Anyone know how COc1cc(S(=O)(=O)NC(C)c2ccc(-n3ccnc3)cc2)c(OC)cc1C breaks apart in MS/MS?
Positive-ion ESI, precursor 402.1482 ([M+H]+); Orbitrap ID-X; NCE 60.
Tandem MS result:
**over 30%** 172.0869 [C10H10N3+] 186.1026 [C11H12N3+]
**5 to 30%** 144.0681 [C9H8N2+] 145.0759 [C9H9N2+] 171.0918 [C11H11N2+] 372.1019 [C18H18N3O4S+]
